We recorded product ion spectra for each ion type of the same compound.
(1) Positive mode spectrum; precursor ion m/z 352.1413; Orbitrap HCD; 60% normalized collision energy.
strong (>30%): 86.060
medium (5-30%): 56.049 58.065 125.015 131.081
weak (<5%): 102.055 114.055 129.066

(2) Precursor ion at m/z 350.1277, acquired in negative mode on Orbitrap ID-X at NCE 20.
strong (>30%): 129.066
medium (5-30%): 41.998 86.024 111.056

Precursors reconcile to 351.1340 from 352.1413 as [M+H]+; 351.1350 from 350.1277 as [M-H]-.
{"formula": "C17H22ClN3O3", "fragments": "from the [M+H]+ precursor, 131.081 C5H11N2O2+; 125.015 C7H6Cl+; 86.060 C4H8NO+; 58.065 C3H8N+; 56.049 C3H6N+", "smiles": "NC(=O)C1CN(C(=O)NCC2(c3ccc(Cl)cc3)CCC2)CCO1"}
